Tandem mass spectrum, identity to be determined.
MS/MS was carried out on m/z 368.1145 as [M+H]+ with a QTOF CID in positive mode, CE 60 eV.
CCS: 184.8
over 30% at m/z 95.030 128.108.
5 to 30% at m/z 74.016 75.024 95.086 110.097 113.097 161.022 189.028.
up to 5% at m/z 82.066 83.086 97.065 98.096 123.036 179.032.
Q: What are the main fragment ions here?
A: 161.022 C7H4F3O+, 128.108 C7H14NO+, 113.097 C7H13O+, 110.097 C7H12N+, 97.065 C6H9O+, 95.086 C7H11+, 83.086 C6H11+
Q: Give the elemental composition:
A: C15H20F3NO4S
Q: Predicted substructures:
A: sulfonamide, benzene ring, trifluoromethyl
Q: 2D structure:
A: CN(CCC1CCOCC1)S(=O)(=O)c1cccc(OC(F)(F)F)c1
